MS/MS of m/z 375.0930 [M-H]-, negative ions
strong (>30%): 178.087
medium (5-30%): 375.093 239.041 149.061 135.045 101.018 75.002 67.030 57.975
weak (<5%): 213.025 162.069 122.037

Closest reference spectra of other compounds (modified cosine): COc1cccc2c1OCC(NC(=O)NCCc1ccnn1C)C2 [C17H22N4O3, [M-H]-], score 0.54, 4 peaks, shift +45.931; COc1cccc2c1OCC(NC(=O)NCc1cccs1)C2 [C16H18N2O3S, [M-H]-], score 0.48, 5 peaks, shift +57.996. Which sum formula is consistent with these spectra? C19H21ClN2O2S. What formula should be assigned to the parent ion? C19H20ClN2O2S-. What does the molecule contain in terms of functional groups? phenol; benzene ring; aryl chloride. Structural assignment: Oc1cc2c(cc1O)CN(C(=S)NCCc1ccc(Cl)cc1)CCC2. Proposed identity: TO0A0464. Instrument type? Orbitrap ID-X. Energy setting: stepped or merged NCE 20/30/60.
